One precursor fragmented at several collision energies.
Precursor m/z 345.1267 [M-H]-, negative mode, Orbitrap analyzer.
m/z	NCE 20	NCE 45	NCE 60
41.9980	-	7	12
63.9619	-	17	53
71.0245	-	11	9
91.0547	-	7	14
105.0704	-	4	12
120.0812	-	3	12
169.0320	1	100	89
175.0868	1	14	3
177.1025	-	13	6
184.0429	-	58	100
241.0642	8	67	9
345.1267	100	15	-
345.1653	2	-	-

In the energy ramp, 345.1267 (C18H21N2O3S-) starts as the base peak and 184.0429 (C8H10NO2S-) ends as it.
Question: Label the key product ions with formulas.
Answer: 241.0642 C10H13N2O3S-; 184.0429 C8H10NO2S-; 177.1025 C10H13N2O-; 175.0868 C10H11N2O-; 169.0320 C8H9O2S-; 120.0812 C8H10N-; 105.0704 C8H9-; 91.0547 C7H7-
Question: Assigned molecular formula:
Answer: C18H22N2O3S
Question: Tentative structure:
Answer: Cc1ccc(C)c(S(=O)(=O)NCC(=O)NCCc2ccccc2)c1
